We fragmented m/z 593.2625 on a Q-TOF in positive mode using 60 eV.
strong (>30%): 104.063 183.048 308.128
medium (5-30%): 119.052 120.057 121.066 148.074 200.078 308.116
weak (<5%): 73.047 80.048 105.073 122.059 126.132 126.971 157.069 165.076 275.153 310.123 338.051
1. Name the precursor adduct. [2M+Na]+
2. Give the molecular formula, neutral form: C17H19NO3
3. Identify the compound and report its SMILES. O=C(COc1cccc2ccccc12)N1CCCC(O)C1
